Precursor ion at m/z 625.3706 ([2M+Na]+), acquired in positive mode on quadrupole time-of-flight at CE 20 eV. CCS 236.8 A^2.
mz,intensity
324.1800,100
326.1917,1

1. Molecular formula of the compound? C16H23N5O
